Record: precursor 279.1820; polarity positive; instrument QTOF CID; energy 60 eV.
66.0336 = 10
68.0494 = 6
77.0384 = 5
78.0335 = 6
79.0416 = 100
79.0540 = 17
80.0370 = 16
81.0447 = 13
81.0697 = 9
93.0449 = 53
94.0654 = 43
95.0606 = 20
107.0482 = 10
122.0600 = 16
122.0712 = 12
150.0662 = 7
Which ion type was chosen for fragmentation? [M+H]+. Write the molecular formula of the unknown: C14H22N4O2. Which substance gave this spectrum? 6-(dimethylamino)-N-[1-(1-methoxycyclobutyl)ethyl]pyridazine-3-carboxamide. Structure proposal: COC1(C(C)NC(=O)c2ccc(N(C)C)nn2)CCC1.
